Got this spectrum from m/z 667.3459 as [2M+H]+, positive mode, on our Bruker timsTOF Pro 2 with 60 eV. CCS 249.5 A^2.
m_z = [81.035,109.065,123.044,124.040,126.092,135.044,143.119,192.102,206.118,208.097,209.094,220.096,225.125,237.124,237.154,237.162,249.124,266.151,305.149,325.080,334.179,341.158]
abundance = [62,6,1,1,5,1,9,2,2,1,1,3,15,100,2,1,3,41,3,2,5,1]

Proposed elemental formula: C17H23N3O4
Identify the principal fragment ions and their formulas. 266.151 C13H20N3O3+, 237.124 C12H17N2O3+, 225.125 C11H17N2O3+, 220.096 C12H14NO3+, 143.119 C7H15N2O+, 126.092 C7H12NO+, 109.065 C7H9O+, 81.035 C5H5O+
What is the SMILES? CC1CCC(C(N)=O)CN1C(=O)C1CC(=O)N(Cc2ccco2)C1
